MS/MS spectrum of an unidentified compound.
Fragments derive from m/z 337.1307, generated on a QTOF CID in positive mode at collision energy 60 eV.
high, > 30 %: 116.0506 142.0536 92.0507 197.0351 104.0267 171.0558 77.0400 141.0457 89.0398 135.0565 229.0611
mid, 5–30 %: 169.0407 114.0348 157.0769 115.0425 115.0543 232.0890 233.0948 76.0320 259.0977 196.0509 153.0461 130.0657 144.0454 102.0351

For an [M+H]+ ion, the uncharged species has mass 337.1307 - 1.0073 = 336.1234 Da.
Of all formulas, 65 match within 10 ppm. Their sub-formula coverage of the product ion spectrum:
C11H16N10OS +1.5 ppm, 99%
C9H18FN8O3P +3.2 ppm, 92%
C18H16N4O3 +3.5 ppm, 100%
Assigned: C18H16N4O3; ppm error +3.5; rings + double bonds 13.
Which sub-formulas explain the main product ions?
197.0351 C11H5N2O2+, loss of C7H12N2O
171.0558 C10H7N2O+, loss of C8H10N2O2
142.0536 C9H6N2+, loss of C9H11N2O3
141.0457 C9H5N2+, loss of C9H12N2O3
135.0565 C7H7N2O+, loss of C11H10N2O2
92.0507 C6H6N+, loss of C12H11N3O3
77.0400 C6H5+, loss of C12H12N4O3; phenyl
Observed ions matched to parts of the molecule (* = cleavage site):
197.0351 *C(=O)c1cc(C(*)=O)n(-c2ccccc2)n1
142.0536 *c1cc(*)n(-c2ccccc2)n1
141.0457 *c1cc(*)n(-c2ccccc2)n1
135.0565 *C(=O)Nc1cc(C)ccn1
The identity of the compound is O=C(OC)c1cc(C(=O)Nc2cc(C)ccn2)n(-c2ccccc2)n1, formula C18H16N4O3.
